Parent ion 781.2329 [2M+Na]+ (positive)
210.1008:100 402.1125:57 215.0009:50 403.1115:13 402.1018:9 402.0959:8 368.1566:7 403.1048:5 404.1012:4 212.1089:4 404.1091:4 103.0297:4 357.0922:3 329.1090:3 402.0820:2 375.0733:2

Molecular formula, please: C18H17N7OS
Structure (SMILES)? O=C(Nc1c[nH]nc1-c1nccs1)N(Cc1ccccc1)Cc1cc[nH]n1
Which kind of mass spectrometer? Bruker timsTOF Pro 2
Which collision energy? 60 eV
Collision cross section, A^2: 263.5
